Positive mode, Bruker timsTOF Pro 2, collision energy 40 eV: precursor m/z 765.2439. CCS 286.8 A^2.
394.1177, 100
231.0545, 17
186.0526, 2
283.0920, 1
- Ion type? [2M+Na]+
- Neutral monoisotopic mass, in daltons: 371.1281
- Formula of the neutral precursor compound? C19H18FN3O4
- Annotate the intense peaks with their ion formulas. 394.1177 C19H18FN3NaO4+
- What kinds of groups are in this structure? amide, benzene ring, aryl fluoride
- Compound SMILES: CCOc1ccc(-c2nonc2NC(=O)C(C)Oc2ccccc2F)cc1
